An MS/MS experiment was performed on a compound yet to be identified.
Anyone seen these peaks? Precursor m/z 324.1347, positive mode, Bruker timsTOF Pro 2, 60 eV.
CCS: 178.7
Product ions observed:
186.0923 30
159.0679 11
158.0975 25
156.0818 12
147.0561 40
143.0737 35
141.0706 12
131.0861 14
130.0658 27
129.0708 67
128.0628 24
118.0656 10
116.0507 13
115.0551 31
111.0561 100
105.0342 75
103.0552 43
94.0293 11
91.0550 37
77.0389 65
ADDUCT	[M+H]+
FRAGMENTS	186.0923 C12H12NO+, 147.0561 C8H7N2O+, 143.0737 C10H9N+, 111.0561 C5H7N2O+, 77.0389 C6H5+
DIAGNOSTIC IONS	77.0389 = phenyl
FORMULA	C18H17N3O3
NAME	N-(4-hydroxypyridin-3-yl)-4-(5-phenyl-1,3-oxazol-2-yl)butanamide
SMILES	O=C(CCCc1ncc(-c2ccccc2)o1)Nc1cnccc1O
